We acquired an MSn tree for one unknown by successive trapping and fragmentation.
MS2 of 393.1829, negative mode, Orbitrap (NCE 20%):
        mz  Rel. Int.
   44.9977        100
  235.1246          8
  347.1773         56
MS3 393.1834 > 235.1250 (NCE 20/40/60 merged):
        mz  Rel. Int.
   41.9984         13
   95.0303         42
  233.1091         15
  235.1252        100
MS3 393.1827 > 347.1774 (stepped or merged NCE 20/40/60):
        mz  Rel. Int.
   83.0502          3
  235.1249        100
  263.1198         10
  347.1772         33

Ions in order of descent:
C20H26FN2O5- -(C7H10O4)-> C13H16FN2O-
C20H26FN2O5- -(CH2O2)-> C19H24FN2O3-
{"adduct": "[M+HCOO]-", "formula": "C19H25FN2O3", "smiles": "O=C(NCc1ccc(F)cc1)C1CCN(C(=O)C2(O)CCCC2)CC1", "name": "N-[(4-fluorophenyl)methyl]-1-(1-hydroxycyclopentanecarbonyl)piperidine-4-carboxamide"}
